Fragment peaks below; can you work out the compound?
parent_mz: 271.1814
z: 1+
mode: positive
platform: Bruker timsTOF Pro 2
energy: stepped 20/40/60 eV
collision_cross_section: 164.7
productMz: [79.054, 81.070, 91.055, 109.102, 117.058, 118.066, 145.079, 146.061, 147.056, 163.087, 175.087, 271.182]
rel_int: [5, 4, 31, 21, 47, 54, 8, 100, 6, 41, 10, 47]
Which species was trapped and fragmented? [M+H-H2O]+
Formula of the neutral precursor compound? C17H24N2O2
Assigned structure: CC(C)C(O)C1(CNC(=O)c2cccnc2C2CC2)CC1
